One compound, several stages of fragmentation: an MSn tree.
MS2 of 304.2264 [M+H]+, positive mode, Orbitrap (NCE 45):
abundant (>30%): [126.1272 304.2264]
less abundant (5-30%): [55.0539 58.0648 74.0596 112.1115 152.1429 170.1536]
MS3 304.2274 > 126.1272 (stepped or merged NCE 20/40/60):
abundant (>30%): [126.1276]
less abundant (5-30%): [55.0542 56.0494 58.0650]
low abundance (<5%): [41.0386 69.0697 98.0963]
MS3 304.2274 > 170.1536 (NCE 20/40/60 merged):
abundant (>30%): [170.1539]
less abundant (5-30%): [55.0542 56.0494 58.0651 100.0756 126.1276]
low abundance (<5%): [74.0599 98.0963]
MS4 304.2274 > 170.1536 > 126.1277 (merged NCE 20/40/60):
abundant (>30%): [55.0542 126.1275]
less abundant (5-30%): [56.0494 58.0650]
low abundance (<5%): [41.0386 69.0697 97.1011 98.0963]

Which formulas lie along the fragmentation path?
C19H30NO2+ -(C11H14O2)-> C8H16N+
C19H30NO2+ -(C9H10O)-> C10H20NO+ -(C2H4O)-> C8H16N+
Question: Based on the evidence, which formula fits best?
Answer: C19H29NO2
Question: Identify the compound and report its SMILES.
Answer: C1(C)CCCC(C)N1CC(O)COc1ccccc1CC=C
